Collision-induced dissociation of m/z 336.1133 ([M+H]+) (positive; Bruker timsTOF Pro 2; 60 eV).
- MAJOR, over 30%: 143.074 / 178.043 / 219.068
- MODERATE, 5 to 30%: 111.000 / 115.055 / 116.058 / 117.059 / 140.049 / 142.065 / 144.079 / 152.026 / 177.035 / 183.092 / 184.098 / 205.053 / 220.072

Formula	C16H18ClN3O3
Smiles	Cc1nn(-c2ccc(Cl)cc2)c(C)c1CC(=O)NC(C)C(=O)O
Name	(2R)-2-{2-[1-(4-chlorophenyl)-3,5-dimethyl-1H-pyrazol-4-yl]acetamido}propanoic acid
